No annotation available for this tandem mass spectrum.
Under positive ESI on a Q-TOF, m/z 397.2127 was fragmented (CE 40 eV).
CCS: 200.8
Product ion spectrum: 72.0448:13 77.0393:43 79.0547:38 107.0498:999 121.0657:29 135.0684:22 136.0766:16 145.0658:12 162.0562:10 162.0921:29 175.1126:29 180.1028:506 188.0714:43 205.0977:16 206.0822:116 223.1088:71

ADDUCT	[M+H]+
NEUTRAL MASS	396.2049
FRAGMENTS	223.1088 C11H15N2O3+, 206.0822 C11H12NO3+, 188.0714 C11H10NO2+, 180.1028 C10H14NO2+, 107.0498 C7H7O+
DIAGNOSTIC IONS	77.0393 = phenyl
FORMULA	C23H28N2O4
RDBE	11
SMILES	O=C(NCc1ccccc1OC1CCCC1)N1CCOC(c2cccc(O)c2)C1
